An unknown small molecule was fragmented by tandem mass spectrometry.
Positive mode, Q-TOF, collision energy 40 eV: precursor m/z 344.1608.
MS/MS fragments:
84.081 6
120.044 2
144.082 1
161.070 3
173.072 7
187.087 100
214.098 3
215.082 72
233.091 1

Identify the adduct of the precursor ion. [M+H]+. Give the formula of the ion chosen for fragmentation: C18H22N3O4+. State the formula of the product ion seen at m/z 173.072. C10H9N2O+. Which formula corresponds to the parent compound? C18H21N3O4. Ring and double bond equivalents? 10. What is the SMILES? O=C(CCCc1nc2ccccc2c(=O)[nH]1)NC1(C(=O)O)CCCC1.
